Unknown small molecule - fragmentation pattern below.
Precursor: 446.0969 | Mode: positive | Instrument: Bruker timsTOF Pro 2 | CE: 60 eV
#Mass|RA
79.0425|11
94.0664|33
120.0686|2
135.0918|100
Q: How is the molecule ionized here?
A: [M+Na]+
Q: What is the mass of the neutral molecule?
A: 423.1074
Q: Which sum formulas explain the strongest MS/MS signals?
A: 135.0918 C8H11N2+
Q: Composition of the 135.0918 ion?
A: C8H11N2+
Q: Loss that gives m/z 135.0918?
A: C11H6ClF3N3NaO
Q: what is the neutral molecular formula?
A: C19H17ClF3N5O
Q: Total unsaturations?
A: 12
Q: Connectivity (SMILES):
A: Cn1ncc2c1CCCC2Nc1cnn(-c2cccc(C(F)(F)F)c2)c(=O)c1Cl
